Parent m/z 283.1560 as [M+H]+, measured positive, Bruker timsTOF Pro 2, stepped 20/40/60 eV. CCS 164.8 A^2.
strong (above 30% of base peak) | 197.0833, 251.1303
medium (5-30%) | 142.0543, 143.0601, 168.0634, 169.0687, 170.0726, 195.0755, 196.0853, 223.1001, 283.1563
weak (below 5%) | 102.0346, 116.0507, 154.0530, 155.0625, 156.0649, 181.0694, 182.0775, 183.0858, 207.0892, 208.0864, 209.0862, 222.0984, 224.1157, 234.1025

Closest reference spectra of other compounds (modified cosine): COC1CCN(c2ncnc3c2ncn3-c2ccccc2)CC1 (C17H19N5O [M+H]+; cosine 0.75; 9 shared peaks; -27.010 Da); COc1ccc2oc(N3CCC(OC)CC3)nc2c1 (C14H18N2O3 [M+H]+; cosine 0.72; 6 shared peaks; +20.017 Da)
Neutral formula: C16H18N4O
Peak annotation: 251.1303 C15H15N4+; 223.1001 C13H11N4+; 197.0833 C11H9N4+
Substructure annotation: methoxy; aniline nitrogen; nitrile; benzene ring; piperidine; pyrazole
Which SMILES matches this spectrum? COC1CCN(c2cccc(-n3cccn3)c2C#N)CC1
